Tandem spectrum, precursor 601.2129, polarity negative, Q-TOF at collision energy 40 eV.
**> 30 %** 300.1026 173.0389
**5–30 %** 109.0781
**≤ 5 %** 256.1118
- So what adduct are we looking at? [2M-H]-
- Molecular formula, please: C12H19N3O4S
- Major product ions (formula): 300.1026 C12H18N3O4S-, 173.0389 C6H9N2O2S-, 109.0781 C6H9N2-
- Rings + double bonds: 5
- Proposed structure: CC(C)c1nc(S(=O)(=O)N2C(C)CCC2C(=O)O)c[nH]1
